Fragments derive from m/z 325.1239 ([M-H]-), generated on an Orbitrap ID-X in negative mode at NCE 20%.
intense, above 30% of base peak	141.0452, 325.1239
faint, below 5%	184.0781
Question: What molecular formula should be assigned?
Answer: C16H18N6S
Question: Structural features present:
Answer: tertiary amine; benzene ring; indole
Question: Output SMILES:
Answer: C(C)N(CC)Cc1nnc2sc(-c3c[nH]c4ccccc34)nn12
Question: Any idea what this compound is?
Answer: N-ethyl-N-{[6-(1H-indol-3-yl)[1,2,4]triazolo[3,4-b][1,3,4]thiadiazol-3-yl]methyl}ethanamine
